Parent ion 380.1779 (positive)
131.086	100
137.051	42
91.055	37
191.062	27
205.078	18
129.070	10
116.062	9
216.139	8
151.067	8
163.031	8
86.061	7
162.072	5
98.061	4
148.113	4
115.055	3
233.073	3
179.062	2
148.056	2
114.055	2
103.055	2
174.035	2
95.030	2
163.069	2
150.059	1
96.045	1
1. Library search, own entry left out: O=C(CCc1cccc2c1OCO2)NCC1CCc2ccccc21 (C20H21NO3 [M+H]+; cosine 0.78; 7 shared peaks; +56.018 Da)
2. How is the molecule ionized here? [M+H]+
3. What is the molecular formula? C22H22FN3O2
4. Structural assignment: O=C(CCCc1nc(-c2ccc(F)cc2)no1)N1CCC1Cc1ccccc1
5. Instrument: Bruker timsTOF Pro 2
6. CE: 40 eV
7. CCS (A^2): 191.1
